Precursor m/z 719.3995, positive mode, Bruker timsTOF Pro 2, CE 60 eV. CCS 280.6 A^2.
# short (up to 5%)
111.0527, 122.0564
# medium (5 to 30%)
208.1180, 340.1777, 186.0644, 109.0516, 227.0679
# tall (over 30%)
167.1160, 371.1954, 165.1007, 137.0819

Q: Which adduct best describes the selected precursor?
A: [2M+Na]+
Q: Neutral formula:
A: C19H28N2O4
Q: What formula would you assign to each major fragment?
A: 227.0679 C12H12NaO3+, 167.1160 C7H16N2NaO+, 165.1007 C7H14N2NaO+
Q: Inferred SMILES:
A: CC=Cc1ccc(OCC(=O)N(C)CC(=O)NC(C)(C)C)c(OC)c1
